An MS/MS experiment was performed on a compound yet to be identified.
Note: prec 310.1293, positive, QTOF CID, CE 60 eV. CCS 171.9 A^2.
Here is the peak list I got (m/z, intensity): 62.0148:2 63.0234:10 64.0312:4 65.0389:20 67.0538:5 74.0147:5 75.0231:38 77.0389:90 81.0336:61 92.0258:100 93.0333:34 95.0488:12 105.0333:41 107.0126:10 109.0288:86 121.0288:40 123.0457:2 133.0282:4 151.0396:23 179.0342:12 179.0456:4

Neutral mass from [M+H]+: 310.1293 - 1.0073 = 309.1220 Da.
For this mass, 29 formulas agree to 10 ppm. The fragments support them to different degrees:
C16H15N5O2 -1.8 ppm, 100%
C15H19NO6 +2.5 ppm, 99%
C13H16FN5O3 -5.5 ppm, 98%
C14H20N3O3P -7.1 ppm, 100%
Spectrum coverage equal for C15H19NO6 and C16H15N5O2. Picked C15H19NO6, +2.5 ppm, RDBE 7.
What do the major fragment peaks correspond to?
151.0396 C8H7O3+, loss of C7H13NO3
121.0288 C7H5O2+, loss of C8H15NO4
109.0288 C6H5O2+, loss of C9H15NO4
105.0333 C7H5O+, loss of C8H15NO5; benzoyl
93.0333 C6H5O+, loss of C9H15NO5
92.0258 C6H4O+, loss of C9H16NO5
81.0336 C5H5O+, loss of C10H15NO5
77.0389 C6H5+, loss of C9H15NO6; phenyl
75.0231 C6H3+, loss of C9H17NO6
Suggested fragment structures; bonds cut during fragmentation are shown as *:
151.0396 *c1cccc(OCC(=O)O)c1
121.0288 *Oc1cccc(C(*)=O)c1
93.0333 *Oc1cccc(*)c1
92.0258 *Oc1cccc(*)c1
These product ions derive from COC1CN(C(=O)c2cccc(OCC(=O)O)c2)CC1OC, molecular formula C15H19NO6.
